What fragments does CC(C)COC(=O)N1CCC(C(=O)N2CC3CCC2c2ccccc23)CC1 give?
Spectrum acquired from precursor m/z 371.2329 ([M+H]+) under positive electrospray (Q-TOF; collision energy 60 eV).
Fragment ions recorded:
mz,intensity,formula
67.0543,5,C5H7+
82.0652,2,C5H8N+
84.0808,47,C5H10N+
94.0654,11,C6H8N+
110.0605,2,C6H8NO+
112.0760,40,C6H10NO+
115.0545,11,C9H7+
127.0545,16,C10H7+
128.0625,100,C10H8+
141.0699,7,C11H9+
143.0859,72,C11H11+
